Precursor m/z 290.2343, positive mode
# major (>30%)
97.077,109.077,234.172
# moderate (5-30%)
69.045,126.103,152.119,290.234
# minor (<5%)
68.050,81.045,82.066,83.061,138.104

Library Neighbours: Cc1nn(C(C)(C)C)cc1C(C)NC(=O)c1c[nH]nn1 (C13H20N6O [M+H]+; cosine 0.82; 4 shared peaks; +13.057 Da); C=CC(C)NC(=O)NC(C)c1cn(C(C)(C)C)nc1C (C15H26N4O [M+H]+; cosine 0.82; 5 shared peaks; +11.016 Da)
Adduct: [M+H]+
Candidate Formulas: C16H27N5 (+1.3 ppm), C13H28FN5O (-2.6 ppm), C15H31NO4 (+5.9 ppm); 4 CHNOPSFCl formulas within 10 ppm
Formula: C16H27N5
Fragments: 234.172 C12H20N5+; 109.077 C6H9N2+; 97.077 C5H9N2+
Neutral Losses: C4H8 (butene) to 234.172
Smiles: CCn1nccc1CNC(C)c1cn(C(C)(C)C)nc1C
Instrument: Bruker timsTOF Pro 2
Collision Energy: stepped 20/40/60 eV
Ccs: 165.7
